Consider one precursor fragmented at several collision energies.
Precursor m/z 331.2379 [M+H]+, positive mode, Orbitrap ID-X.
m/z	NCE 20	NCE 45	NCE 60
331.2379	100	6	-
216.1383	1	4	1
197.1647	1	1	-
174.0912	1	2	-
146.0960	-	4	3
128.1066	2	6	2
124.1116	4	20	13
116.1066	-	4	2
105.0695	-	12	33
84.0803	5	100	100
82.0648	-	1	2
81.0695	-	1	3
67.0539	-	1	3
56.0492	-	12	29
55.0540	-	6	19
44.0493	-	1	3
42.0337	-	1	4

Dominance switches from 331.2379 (C20H31N2O2+) to 84.0803 (C5H10N+) across the collision energy range.
Based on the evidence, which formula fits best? C20H30N2O2
Canonical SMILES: COC1CCN(C2CCN(C(=O)Cc3cccc(C)c3)CC2)CC1
